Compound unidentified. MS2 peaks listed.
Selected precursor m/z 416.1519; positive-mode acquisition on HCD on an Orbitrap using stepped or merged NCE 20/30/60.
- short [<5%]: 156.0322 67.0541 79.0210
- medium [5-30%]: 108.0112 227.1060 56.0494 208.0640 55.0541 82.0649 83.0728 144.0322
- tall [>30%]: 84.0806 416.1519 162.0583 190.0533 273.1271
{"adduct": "[M+H]+", "neutral_mass": "415.1445", "precursor_ion": "C17H27ClN5O3S+", "fragments": "273.1271 C12H21N2O3S+; 227.1060 C10H16ClN4+; 208.0640 C10H11ClN3+; 190.0533 C7H12NO3S+; 162.0583 C6H12NO2S+; 108.0112 C2H6NO2S+; 84.0806 C5H10N+; 56.0494 C3H6N+", "diagnostic_ions": "84.0806 = tetrahydropyridinium (piperidine type)", "formula": "C17H26ClN5O3S", "rdbe": "7", "groups": "amide; aniline nitrogen; sulfonamide; piperidine; pyrimidine; aryl chloride", "smiles": "C1CC(C(=O)N2CCC(N(C)c3ncc(Cl)cn3)CC2)CCN1S(C)(=O)=O"}
